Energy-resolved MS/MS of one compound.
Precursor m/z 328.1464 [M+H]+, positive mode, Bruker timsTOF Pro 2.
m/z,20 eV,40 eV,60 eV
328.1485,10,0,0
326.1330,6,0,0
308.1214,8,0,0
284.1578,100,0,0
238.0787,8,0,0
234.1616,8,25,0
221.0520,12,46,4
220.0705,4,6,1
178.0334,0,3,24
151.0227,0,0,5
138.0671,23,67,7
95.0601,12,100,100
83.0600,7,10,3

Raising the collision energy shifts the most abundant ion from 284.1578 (C14H20F2N3O+) to 95.0601 (C5H7N2+).
1. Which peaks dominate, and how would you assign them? 284.1578 C14H20F2N3O+; 234.1616 C13H20N3O+; 221.0520 C11H7F2N2O+; 95.0601 C5H7N2+; 83.0600 C4H7N2+
2. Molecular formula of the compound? C15H19F2N3O3
3. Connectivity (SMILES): C1CCCC2(CC(=O)NC(C(=O)O)c3ccnn3C)C1C2(F)F
